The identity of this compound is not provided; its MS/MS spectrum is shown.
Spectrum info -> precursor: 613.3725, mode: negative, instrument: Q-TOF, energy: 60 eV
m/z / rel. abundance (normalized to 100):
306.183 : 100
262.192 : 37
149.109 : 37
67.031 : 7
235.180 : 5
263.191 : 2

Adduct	[2M-H]-
Formula	C16H25N3O3
Groups	carboxylic acid; amide; pyrazole
Smiles	CC(C)(C)C(NC(=O)c1cnn(C2CCCCC2)c1)C(=O)O
